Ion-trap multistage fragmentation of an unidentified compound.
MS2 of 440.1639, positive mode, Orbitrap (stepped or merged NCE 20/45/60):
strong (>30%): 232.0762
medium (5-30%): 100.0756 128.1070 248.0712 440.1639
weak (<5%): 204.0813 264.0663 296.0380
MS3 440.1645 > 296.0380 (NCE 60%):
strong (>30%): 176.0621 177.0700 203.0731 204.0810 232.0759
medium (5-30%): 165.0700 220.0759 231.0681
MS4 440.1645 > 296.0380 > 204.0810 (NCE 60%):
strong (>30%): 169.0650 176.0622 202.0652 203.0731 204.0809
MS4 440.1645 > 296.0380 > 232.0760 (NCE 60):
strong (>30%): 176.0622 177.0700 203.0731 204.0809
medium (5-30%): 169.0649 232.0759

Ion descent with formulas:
C23H26N3O4S+ -(C7H16N2O)-> C16H10NO3S+ -(CO3S)-> C15H10N+
C23H26N3O4S+ -(C7H16N2O)-> C16H10NO3S+ -(O2S)-> C16H10NO+
Which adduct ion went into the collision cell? [M+H]+. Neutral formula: C23H25N3O4S. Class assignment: Isoquinolines and derivatives / Isoquinolones and derivatives. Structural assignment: O=c1[nH]c2c(c3ccccc13)Cc1cc(S(=O)(=O)NCCCN3CCOCC3)ccc1-2.
